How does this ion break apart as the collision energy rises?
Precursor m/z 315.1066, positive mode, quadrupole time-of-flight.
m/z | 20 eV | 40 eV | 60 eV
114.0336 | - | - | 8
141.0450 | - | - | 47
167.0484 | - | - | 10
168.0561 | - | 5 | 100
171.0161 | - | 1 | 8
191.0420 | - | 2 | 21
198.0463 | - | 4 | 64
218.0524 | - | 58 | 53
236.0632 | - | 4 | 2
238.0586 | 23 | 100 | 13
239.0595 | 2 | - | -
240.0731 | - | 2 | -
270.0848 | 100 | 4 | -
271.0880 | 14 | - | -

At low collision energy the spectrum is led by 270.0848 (C12H11F3N3O+); at high energy, 168.0561 (C10H6N3+) takes over.
Adduct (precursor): [M+H]+
Label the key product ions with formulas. 270.0848 C12H11F3N3O+, 238.0586 C11H7F3N3+, 218.0524 C11H6F2N3+, 168.0561 C10H6N3+
Q: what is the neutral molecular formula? C13H13F3N4O2
Tentative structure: COC1CC(C(N)=O)N(c2nc(C(F)(F)F)ccc2C#N)C1
Any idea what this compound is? (2S,4S)-1-[3-cyano-6-(trifluoromethyl)pyridin-2-yl]-4-methoxypyrrolidine-2-carboxamide
